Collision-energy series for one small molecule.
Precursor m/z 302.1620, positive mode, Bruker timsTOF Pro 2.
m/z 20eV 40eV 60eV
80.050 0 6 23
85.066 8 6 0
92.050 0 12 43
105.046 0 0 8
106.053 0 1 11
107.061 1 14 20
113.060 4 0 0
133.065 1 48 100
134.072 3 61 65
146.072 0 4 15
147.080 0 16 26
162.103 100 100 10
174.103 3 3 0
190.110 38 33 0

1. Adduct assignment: [M+H]+
2. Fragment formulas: 190.110 C9H12N5+, 92.050 C6H6N+, 80.050 C5H6N+
3. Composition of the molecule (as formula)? C15H19N5O2
4. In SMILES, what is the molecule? CCc1nnnn1-c1ccccc1NC(=O)C1CCCOC1
5. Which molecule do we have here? N-[2-(5-ethyl-1H-1,2,3,4-tetrazol-1-yl)phenyl]oxane-3-carboxamide
